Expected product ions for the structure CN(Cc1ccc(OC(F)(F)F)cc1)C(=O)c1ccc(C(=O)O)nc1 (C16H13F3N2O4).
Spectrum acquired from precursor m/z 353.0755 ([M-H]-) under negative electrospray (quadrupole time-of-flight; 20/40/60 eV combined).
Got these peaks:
309.086  100 <C15H12F3N2O2->; 353.076  45 <C16H12F3N2O4->; 84.991  39 <CF3O->; 134.049  14 <C7H6N2O->; 252.064  4
